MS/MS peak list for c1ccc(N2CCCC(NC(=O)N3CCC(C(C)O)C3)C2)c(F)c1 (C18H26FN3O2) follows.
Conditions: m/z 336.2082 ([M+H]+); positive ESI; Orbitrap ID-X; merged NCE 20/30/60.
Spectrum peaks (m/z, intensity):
221.1085 100 C12H14FN2O+
178.1025 64 C11H13FN+
116.1067 39 C6H14NO+
150.0712 18 C9H9FN+
122.0398 15 C7H5FN+
98.0961 15 C6H12N+
336.2087 11 C18H27FN3O2+
69.0696 7 C5H9+
124.0554 6 C7H7FN+
176.0871 4 C11H11FN+
136.0555 4 C8H7FN+
81.0697 4 C6H9+
